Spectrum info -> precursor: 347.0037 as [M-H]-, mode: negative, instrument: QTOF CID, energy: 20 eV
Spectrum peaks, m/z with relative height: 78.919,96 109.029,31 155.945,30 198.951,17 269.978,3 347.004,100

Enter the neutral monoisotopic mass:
348.0110
Seeing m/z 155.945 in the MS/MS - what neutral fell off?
C10H9NO3
Are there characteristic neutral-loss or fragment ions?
78.919 = bromide
Elemental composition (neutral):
C15H13BrN2O3
Structure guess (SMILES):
O=C(NCC1COc2ccccc2O1)c1ccncc1Br
Assigned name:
3-bromo-N-[(2,3-dihydro-1,4-benzodioxin-2-yl)methyl]pyridine-4-carboxamide
